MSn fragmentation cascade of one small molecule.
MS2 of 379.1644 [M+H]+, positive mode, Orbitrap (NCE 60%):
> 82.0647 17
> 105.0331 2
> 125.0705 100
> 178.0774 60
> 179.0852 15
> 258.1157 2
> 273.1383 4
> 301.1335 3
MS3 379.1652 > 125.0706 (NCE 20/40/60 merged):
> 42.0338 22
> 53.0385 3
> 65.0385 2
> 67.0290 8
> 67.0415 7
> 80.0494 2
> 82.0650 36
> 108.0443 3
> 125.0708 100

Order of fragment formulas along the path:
C22H23N2O4+ -(C16H14O3)-> C6H9N2O+
{"formula": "C22H22N2O4", "class": "Benzene and substituted derivatives / Diphenylmethanes", "smiles": "c1ccccc1C(OC)(c1ccccc1)C(Oc1nc(C)cc(C)n1)C(=O)O", "name": "Ambrisentan"}
